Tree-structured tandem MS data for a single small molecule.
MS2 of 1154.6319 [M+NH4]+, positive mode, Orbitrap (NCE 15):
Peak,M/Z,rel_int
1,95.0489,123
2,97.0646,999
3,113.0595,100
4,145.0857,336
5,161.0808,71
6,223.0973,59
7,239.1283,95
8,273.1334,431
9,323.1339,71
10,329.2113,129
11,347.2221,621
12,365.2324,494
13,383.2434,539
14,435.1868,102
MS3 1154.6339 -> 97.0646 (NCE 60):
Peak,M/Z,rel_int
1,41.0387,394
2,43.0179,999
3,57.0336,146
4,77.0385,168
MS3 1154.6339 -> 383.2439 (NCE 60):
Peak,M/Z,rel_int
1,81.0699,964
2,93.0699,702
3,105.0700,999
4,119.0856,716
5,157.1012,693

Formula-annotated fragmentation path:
C55H96NO24+ -(C34H61NO18)-> C21H35O6+
1. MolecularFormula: C55H92O24
2. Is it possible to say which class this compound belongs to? Steroids and steroid derivatives / Steroidal glycosides
3. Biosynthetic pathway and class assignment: Terpenoids / Steroids
4. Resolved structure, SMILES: COC1CC(OC2CCC3(C)C(=CCC4(O)C3C(O)C(O)C3(C)C(C(C)O)CCC43O)C2)OC(C)C1OC1CC(OC)C(OC2CC(OC)C(OC3OC(C)C(OC4OC(CO)C(O)C(O)C4O)C(OC)C3O)C(C)O2)C(C)O1
